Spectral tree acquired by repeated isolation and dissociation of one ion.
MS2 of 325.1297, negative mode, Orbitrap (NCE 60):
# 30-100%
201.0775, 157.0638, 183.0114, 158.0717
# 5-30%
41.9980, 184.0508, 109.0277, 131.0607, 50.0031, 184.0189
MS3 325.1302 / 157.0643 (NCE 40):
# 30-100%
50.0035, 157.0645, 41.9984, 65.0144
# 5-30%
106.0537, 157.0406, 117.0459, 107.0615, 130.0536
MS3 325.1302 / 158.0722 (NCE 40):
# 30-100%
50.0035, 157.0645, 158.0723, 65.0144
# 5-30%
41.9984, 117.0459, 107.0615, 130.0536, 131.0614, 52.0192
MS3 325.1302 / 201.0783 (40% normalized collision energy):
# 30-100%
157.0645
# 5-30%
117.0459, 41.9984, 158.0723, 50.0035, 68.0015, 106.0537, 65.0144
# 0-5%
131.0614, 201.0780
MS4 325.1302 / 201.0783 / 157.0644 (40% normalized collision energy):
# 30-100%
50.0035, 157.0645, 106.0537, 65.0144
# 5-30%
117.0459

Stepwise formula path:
C17H17N4O3-, minus C8H10NO3 gives C9H7N3-
C17H17N4O3-, minus C8H9NO3 gives C9H8N3-
C17H17N4O3-, minus C7H8O2 gives C10H9N4O-, minus CH2NO gives C9H7N3-
Adduct:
[M-H]-
Give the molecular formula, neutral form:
C17H18N4O3
Please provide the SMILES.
C12CCC(O1)C(C(=O)Nc1ccc(-n3ccc(C(N)=O)n3)cc1)C2
